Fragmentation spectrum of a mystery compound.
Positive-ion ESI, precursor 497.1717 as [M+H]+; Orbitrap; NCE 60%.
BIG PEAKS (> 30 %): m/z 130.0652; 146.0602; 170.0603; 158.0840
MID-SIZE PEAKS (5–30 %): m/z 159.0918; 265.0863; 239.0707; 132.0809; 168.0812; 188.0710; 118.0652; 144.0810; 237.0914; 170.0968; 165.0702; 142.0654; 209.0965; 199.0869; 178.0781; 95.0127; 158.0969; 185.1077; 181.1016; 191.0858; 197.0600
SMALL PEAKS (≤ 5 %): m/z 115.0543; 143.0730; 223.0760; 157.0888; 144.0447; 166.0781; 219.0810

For [M+H]+ the neutral molecule weighs 497.1717 - 1.0073 = 496.1644.
Candidates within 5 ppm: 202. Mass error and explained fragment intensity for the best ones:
C26H25FN2O7 -0.3 ppm, 100%
C22H24N8O4S +0.6 ppm, 100%
C29H24N2O6 +2.0 ppm, 100%
Equal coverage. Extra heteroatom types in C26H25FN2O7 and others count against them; C29H24N2O6 stands (+2.0 ppm, RDBE 19).
Formulas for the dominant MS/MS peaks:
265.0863 C17H13O3+, loss of C12H12N2O3
239.0707 C15H11O3+, loss of C14H14N2O3
170.0603 C11H8NO+, loss of C18H17NO5
159.0918 C10H11N2+, loss of C19H14O6; tryptophan immonium
158.0840 C10H10N2+, loss of C19H15O6
132.0809 C9H10N+, loss of C20H15NO6
130.0652 C9H8N+, loss of C20H17NO6; indolylmethyl (quinolinium)
Assigned: EiM07-19711 / C29H24N2O6 / CC(Oc1ccc2c(-c3ccccc3)cc(=O)oc2c1)C(=O)NC(Cc1c[nH]c2ccccc12)C(=O)O
